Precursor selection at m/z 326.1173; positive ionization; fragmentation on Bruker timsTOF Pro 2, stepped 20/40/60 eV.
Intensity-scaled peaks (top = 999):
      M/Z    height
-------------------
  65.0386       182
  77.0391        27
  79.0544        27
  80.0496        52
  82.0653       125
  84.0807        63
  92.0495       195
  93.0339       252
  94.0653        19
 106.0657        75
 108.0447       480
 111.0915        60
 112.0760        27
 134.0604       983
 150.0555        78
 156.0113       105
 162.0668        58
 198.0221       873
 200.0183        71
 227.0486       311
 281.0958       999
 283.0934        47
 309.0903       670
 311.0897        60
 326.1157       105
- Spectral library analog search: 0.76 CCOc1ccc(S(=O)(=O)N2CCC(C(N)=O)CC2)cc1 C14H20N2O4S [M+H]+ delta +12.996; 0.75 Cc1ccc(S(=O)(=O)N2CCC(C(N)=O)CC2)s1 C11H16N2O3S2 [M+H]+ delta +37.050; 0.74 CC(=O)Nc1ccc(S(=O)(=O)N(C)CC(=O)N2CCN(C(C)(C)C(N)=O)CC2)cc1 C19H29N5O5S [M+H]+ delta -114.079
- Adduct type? [M+H]+
- Molecular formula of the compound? C14H19N3O4S
- Major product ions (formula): 309.0903 C14H17N2O4S+, 281.0958 C13H17N2O3S+, 227.0486 C9H11N2O3S+, 198.0221 C8H8NO3S+, 134.0604 C8H8NO+, 108.0447 C6H6NO+, 93.0339 C6H5O+, 92.0495 C6H6N+
- Which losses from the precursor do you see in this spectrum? H3N (ammonia) to 309.0903; CH3NO (formamide (or NH3 + CO)) to 281.0958
- Structure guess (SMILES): CC(=O)Nc1ccc(S(=O)(=O)N2CCC(C(N)=O)CC2)cc1
